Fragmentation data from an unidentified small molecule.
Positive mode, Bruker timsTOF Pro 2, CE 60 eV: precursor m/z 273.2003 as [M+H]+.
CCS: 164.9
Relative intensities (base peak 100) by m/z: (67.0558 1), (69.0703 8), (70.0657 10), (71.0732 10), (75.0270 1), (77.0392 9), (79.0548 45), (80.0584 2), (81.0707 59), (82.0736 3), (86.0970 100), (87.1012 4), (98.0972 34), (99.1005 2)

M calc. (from [M+H]+): 273.2003 - 1.0073 = 272.1930 Da
6 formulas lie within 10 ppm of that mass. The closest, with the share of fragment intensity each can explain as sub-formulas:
C14H28N2OS +2.9 ppm, 93%
C19H25F -3.7 ppm, 43%
C16H26F2O -7.9 ppm, 43%
C15H29O2P +9.2 ppm, 39%
The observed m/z 86.0970 matches C5H12N+, which is contained in C14H28N2OS and absent from C19H25F.
C14H28N2OS is favoured by the fragmentation data (+2.9 ppm; RDBE 2).
Identify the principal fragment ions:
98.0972 C6H12N+, loss of C8H17NOS
86.0970 C5H12N+, loss of C9H17NOS
81.0707 C6H9+, loss of C8H20N2OS
79.0548 C6H7+, loss of C8H22N2OS
77.0392 C6H5+, loss of C8H24N2OS
71.0732 C4H9N+, loss of C10H20NOS
70.0657 C4H8N+, loss of C10H21NOS
69.0703 C5H9+, loss of C9H20N2OS
Each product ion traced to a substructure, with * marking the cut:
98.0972 *C1CCCCN(*)C1
86.0970 *C(N)C(C)(C)C
69.0703 *C(*)C(C)(C)C
In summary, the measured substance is CCSC1CCCCN(C(=O)C(N)C(C)(C)C)C1, of composition C14H28N2OS.
